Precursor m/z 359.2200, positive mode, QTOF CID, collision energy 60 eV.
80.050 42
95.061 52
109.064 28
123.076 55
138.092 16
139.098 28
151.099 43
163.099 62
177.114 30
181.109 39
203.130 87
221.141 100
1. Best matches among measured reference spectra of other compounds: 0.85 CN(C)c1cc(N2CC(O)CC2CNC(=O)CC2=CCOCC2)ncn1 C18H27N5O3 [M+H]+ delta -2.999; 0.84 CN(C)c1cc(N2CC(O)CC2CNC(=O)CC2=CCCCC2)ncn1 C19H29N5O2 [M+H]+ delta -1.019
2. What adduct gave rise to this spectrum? [M+H]+
3. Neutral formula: C18H26N6O2
4. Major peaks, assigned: 221.141 C11H17N4O+, 203.130 C11H15N4+, 181.109 C8H13N4O+, 177.114 C9H13N4+, 163.099 C8H11N4+, 151.099 C7H11N4+, 95.061 C5H7N2+, 80.050 C5H6N+
5. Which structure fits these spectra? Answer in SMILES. c1cccn1CCC(=O)NCC1CC(O)CN1c1cc(N(C)C)ncn1
